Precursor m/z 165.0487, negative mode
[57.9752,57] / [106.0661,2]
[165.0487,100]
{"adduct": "[M-H]-", "formula": "C8H10N2S", "fragments": "57.9752 CNS-", "class": "Organoheterocyclic compounds > Pyridines and derivatives", "smiles": "CCc1cc(C(=N)S)ccn1", "name": "ethionamide", "instrument": "Orbitrap ID-X", "collision_energy": "stepped or merged NCE 20/30/60"}
